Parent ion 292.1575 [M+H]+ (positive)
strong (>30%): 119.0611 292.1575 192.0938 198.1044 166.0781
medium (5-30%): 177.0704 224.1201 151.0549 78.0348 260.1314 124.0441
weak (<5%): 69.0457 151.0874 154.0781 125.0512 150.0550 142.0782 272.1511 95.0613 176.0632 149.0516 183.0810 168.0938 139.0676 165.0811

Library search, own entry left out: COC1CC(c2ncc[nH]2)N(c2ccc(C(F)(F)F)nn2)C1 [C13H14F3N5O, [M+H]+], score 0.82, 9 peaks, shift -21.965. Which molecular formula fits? C14H18FN5O. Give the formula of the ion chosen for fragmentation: C14H19FN5O+. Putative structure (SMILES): [nH]1ccnc1C1CC(OC)CN1c1ncnc(CC)c1F. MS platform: Bruker timsTOF Pro 2. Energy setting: 20/40/60 eV combined. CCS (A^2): 167.0.
